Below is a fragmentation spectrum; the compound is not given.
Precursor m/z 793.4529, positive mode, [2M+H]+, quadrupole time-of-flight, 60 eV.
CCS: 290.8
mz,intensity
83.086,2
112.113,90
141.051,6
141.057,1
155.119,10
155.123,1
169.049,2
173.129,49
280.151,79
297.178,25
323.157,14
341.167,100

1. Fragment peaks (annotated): 341.167 C17H23F2N2O3+, 280.151 C16H20F2NO+, 112.113 C7H14N+
2. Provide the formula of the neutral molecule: C21H30F2N2O3
3. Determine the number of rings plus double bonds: 7
4. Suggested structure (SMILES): CC(C)(C)OC(=O)NC1CCN(C(=O)CCc2cc(F)ccc2F)CC1(C)C
